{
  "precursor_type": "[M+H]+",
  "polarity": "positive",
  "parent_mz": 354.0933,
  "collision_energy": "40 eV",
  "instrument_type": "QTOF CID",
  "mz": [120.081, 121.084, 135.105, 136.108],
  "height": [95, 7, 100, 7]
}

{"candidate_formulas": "C17H20ClNO3S (+2.2 ppm), C10H17ClFN7O2S (+6.6 ppm), C11H20Cl2F3N3O2 (-6.9 ppm), C13H16FN7S2 (-9.2 ppm); 104 CHNOPSFCl formulas within 10 ppm", "formula": "C17H20ClNO3S", "fragments": "135.105 C9H13N+, 120.081 C8H10N+", "smiles": "CCc1cccc(C)c1NS(=O)(=O)c1cc(Cl)c(C)cc1OC", "name": "5-chloro-N-(2-ethyl-6-methylphenyl)-2-methoxy-4-methylbenzene-1-sulfonamide"}
